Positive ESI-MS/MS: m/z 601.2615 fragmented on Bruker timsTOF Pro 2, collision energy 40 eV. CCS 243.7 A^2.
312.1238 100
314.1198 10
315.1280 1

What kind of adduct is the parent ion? [2M+Na]+
Neutral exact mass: 289.1348
Molecular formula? C13H23NO4S
What's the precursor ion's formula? C26H46N2NaO8S2+
Label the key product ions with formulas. 312.1238 C13H23NNaO4S+
